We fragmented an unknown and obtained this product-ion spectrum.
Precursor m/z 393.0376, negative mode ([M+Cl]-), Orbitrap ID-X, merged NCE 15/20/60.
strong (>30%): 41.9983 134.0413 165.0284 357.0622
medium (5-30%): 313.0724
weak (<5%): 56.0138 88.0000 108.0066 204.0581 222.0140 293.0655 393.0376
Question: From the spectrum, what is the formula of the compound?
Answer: C14H10F4N4O3
Question: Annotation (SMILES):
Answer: C(c1noc(Cn2c(Cc3ccc(F)cc3)noc2=O)n1)C(F)(F)F
